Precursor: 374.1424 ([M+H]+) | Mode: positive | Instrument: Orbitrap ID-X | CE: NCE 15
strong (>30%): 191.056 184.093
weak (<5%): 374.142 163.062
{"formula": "C18H17F2N5O2", "smiles": "C(C(=O)N1CCC(c2c(F)cccc2F)C1)n1cnc2c(cnn2C)c1=O"}
